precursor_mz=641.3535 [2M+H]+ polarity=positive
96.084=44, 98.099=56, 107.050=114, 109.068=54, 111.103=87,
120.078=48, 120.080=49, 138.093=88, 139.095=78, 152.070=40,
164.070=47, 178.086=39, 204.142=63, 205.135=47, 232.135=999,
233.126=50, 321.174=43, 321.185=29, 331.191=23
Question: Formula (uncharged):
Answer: C17H24N2O4
Question: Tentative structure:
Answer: CN(CC(=O)O)C1CCCN(C(=O)COc2ccccc2)CC1
Question: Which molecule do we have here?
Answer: 2-{methyl[1-(2-phenoxyacetyl)azepan-4-yl]amino}acetic acid
Question: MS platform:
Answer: Bruker timsTOF Pro 2
Question: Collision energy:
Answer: 60 eV
Question: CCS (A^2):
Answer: 240.3
